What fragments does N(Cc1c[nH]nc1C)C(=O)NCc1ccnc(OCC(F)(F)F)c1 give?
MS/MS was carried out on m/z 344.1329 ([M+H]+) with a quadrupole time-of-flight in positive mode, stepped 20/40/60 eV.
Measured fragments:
83.060(0.12) <C4H7N2+>, 95.061(0.58) <C5H7N2+>, 105.045(0.06) <C6H5N2+>
123.056(0.05) <C6H7N2O+>, 133.040(0.11) <C7H5N2O+>, 138.067(0.06) <C6H8N3O+>
205.059(0.16) <C8H8F3N2O+>, 213.047(0.07) <C9H7F2N2O2+>, 233.054(0.36) <C9H8F3N2O2+>
250.081(0.10) <C9H11F3N3O2+>, 262.080(0.08) <C10H11F3N3O2+>, 344.133(1.00) <C14H17F3N5O2+>
